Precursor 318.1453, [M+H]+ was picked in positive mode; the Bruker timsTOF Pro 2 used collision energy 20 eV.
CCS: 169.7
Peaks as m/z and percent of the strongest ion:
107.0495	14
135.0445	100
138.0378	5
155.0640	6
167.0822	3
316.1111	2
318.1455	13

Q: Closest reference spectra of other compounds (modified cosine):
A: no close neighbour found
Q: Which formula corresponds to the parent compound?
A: C16H19N3O4
Q: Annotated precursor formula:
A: C16H20N3O4+
Q: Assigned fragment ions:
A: 135.0445 C8H7O2+, 107.0495 C7H7O+
Q: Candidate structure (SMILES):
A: Cn1cc(OC2COCC2NC(=O)c2ccoc2C2CC2)cn1
Q: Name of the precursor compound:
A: 2-cyclopropyl-N-[(3S,4S)-4-[(1-methyl-1H-pyrazol-4-yl)oxy]oxolan-3-yl]furan-3-carboxamide
